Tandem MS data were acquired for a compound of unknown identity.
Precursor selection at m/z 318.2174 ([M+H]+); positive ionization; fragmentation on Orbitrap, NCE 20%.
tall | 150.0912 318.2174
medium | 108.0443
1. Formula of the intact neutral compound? C18H27N3O2
2. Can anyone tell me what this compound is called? N-{1-[(6-PROPOXYPYRIDIN-3-YL)METHYL]PYRROLIDIN-3-YL}CYCLOBUTANECARBOXAMIDE
3. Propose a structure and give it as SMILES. CCCOc1ccc(CN2CCC(NC(=O)C3CCC3)C2)cn1
